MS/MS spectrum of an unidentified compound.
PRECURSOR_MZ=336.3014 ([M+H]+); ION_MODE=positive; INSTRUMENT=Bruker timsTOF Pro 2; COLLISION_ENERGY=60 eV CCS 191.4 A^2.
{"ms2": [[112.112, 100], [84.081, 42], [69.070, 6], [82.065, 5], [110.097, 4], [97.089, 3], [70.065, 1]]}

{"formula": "C20H37N3O", "smiles": "CCN1CCC(N2CCC(C(=O)NCC3(C(C)C)CC3)CC2)CC1"}
